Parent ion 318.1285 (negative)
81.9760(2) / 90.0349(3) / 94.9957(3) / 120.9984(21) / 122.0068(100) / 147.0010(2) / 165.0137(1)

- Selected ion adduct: [M-H]-
- Formula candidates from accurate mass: C16H21N3O2S (+1.0 ppm), C12H24ClF2NO4 (-1.3 ppm), C11H22ClN7S (+3.7 ppm), C18H19F2NO2 (-8.2 ppm); 41 CHNOPSFCl formulas within 10 ppm
- Determine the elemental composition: C16H21N3O2S
- Fragmentation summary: 122.0068 C6H4NS-; 120.9984 C6H3NS-
- What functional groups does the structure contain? amide, lactam, thiophene
- Tentative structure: C1(=O)CCC(NC(=O)c2cc3[nH]ccc3s2)C(C(C)(C)C)N1
- MS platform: Bruker timsTOF Pro 2
- CE: 60 eV
- Collision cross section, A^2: 182.2
